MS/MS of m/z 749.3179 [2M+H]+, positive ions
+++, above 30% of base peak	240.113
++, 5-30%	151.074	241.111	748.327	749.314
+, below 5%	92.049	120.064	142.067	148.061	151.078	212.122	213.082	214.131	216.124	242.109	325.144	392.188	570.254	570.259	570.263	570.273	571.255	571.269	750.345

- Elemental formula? C22H19FN4O
- Groups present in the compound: amide; benzene ring; pyridine; pyrazole; aryl fluoride
- Candidate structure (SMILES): Cc1nn(C)c2nc(-c3ccccc3)cc(C(=O)NCc3ccc(F)cc3)c12
- Instrument: Bruker timsTOF Pro 2
- CE: stepped 20/40/60 eV
- CCS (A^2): 278.3
